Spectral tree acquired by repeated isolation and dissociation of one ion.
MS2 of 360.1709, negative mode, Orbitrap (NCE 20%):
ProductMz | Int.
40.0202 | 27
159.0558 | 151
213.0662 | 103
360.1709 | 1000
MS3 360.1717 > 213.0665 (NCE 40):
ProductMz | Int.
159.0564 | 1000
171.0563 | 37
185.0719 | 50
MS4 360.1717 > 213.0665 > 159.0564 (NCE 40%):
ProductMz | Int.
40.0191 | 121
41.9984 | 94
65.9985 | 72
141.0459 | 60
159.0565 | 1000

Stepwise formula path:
C22H22N3O2- -(C10H13N)-> C12H9N2O2- -(C3H2O)-> C9H7N2O-
Adduct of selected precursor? [M-H]-. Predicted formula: C22H23N3O2. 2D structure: CC1CN(C(=O)CCCc2nc3ccccc3c(=O)[nH]2)Cc2ccccc21.
